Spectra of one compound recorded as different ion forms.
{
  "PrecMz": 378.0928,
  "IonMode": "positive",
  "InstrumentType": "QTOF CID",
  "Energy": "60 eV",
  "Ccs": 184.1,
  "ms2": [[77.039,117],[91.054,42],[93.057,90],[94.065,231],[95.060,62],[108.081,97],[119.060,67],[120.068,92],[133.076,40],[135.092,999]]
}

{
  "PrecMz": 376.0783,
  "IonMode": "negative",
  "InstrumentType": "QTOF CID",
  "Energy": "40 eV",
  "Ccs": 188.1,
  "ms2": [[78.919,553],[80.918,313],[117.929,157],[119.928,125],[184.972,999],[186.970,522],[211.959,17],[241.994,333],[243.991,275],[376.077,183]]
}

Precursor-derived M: 377.0855 from 378.0928 as [M+H]+, 377.0856 from 376.0783 as [M-H]-.
formula: C16H20BrN5O
fragments: from the [M+H]+ precursor, 135.092 C8H11N2+; 120.068 C7H8N2+; 108.081 C7H10N+; 94.065 C6H8N+; 93.057 C6H7N+
smiles: CN(C(=O)c1[nH]nc(C2CC2)c1Br)C1CCCc2c1cnn2C
